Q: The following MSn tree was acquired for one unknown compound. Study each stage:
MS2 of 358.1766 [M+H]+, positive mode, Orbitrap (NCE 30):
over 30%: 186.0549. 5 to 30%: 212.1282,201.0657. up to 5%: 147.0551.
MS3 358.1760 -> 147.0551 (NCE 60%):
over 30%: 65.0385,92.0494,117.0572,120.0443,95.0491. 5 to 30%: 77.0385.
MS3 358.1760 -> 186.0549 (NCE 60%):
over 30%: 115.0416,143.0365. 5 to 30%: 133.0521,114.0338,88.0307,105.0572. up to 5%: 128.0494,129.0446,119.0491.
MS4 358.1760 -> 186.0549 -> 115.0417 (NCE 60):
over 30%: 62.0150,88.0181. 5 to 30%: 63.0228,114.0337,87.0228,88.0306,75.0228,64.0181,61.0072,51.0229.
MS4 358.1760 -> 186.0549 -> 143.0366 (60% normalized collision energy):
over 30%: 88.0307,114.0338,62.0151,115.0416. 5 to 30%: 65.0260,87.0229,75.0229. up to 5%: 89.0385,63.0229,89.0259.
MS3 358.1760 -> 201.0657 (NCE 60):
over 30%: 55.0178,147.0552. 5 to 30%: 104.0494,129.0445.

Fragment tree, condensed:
C19H24N3O4+ -(C11H17NO3)-> C8H7N2O+
C19H24N3O4+ -(C8H16N2O2)-> C11H8NO2+ -(C3H3O2)-> C8H5N+
C19H24N3O4+ -(C8H16N2O2)-> C11H8NO2+ -(C2H3O)-> C9H5NO+
C19H24N3O4+ -(C8H15NO2)-> C11H9N2O2+
{"formula": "C19H23N3O4", "smiles": "CCOC(=O)N1CCC(NC(=O)c2c(OC)cnc3ccccc23)CC1"}
